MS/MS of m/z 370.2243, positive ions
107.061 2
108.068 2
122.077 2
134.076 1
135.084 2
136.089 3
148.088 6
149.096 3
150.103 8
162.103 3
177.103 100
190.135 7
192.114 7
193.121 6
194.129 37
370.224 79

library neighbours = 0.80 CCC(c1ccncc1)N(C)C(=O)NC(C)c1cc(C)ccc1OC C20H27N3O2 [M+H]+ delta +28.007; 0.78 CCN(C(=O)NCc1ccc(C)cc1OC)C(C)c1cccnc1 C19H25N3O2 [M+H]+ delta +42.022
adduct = [M+H]+
candidate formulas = C20H27N5O2 (+1.5 ppm), C18H32N3O3P (-3.0 ppm), C19H31NO6 (+5.1 ppm), C17H28F5N3 (-9.0 ppm); 34 CHNOPSFCl formulas within 10 ppm
formula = C20H27N5O2
fragments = 194.129 C10H16N3O+, 192.114 C10H14N3O+, 190.135 C11H16N3+, 177.103 C10H13N2O+, 150.103 C8H12N3+
smiles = c1c(C2CCCCC2)n[nH]c1C(=O)N(C)c1ccc(N2CCOCC2)nc1
instrument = Bruker timsTOF Pro 2
collision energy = stepped 20/40/60 eV
ccs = 205.9
